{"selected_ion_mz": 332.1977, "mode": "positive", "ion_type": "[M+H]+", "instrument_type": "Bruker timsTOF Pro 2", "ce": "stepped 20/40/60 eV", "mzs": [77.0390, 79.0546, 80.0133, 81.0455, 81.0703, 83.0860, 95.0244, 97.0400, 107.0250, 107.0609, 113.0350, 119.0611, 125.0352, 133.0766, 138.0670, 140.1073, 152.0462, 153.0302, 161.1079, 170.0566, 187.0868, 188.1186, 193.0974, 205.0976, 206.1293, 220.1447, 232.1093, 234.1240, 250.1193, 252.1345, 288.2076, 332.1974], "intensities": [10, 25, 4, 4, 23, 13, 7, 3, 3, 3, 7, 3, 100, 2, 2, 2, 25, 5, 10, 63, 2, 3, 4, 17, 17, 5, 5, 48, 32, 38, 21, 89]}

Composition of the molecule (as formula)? C18H25N3O3. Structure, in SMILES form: O=C(Cn1cc(C(=O)OC2(C3CC3)CC2)cn1)NC1CCCCC1.
